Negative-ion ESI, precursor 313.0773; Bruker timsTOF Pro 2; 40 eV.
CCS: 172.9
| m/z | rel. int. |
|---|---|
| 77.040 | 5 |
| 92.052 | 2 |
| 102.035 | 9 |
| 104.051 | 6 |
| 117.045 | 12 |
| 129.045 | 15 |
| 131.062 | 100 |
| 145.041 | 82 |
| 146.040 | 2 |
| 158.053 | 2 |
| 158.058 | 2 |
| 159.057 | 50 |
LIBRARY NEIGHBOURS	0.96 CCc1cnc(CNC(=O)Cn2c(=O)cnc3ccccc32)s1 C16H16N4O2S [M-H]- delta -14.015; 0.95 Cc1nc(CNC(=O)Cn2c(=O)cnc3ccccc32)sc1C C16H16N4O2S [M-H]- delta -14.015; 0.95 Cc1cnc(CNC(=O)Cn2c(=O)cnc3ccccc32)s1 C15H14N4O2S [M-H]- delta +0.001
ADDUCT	[M-H]-
NEUTRAL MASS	314.0837
FORMULA	C15H14N4O2S
SMILES	C(NC(=O)Cn1c(=O)cnc2ccccc21)c1nc(C)cs1
